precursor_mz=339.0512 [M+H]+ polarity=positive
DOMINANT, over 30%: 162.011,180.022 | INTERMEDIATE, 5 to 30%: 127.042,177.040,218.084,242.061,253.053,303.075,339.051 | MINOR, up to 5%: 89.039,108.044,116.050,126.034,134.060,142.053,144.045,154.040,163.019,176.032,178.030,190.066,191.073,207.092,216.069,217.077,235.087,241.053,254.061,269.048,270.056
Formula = C16H10ClF3N2O
Fragments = 303.075 C16H10F3N2O+, 162.011 C9H5ClN+, 127.042 C9H5N+
Smiles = FC(F)(F)Oc1ccc(Nc2ccc3cccc(Cl)c3n2)cc1
Instrument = Orbitrap ID-X
Collision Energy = NCE 60
